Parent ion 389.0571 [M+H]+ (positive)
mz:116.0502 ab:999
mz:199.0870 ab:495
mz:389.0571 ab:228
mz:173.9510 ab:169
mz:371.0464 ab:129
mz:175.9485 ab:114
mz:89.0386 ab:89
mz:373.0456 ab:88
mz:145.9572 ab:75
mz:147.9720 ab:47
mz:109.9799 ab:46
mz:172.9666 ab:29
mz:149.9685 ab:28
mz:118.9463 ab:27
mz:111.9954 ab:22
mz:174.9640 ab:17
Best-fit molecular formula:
C18H14Cl2N4O2
2D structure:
c1(C#N)ccc(CN2CCC(NC(=O)c3c(Cl)cncc3Cl)C2=O)cc1
Which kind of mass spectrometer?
Bruker timsTOF Pro 2
Which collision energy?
stepped 20/40/60 eV
Collision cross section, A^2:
193.1
